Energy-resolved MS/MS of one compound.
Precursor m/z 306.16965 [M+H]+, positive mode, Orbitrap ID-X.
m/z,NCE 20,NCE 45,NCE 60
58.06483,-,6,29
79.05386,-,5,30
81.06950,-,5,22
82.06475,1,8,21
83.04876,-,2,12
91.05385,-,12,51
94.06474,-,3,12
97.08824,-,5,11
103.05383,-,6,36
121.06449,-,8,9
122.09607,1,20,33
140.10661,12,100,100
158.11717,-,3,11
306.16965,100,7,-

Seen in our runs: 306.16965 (C17H24NO4+) tops the low-energy scan, 140.10661 (C8H14NO+) tops the high-energy scan.
Annotate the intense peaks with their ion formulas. 158.11717 C8H16NO2+; 140.10661 C8H14NO+; 122.09607 C8H12N+; 103.05383 C8H7+; 97.08824 C6H11N+; 94.06474 C6H8N+; 91.05385 C7H7+; 83.04876 C5H7O+. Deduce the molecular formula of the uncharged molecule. C17H23NO4. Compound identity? anisodamine. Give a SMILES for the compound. CN1C2CC(OC(=O)C(CO)c3ccccc3)CC1C(O)C2. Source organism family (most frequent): Solanaceae.
